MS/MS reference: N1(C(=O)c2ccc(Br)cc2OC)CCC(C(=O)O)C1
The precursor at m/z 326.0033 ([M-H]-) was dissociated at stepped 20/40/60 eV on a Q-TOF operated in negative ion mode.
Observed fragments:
Large [>30%] at m/z 78.9187 / 282.0132 / 326.0027.
Medium [5-30%] at m/z 184.9607 / 293.9778.
Small [<5%] at m/z 213.9503.
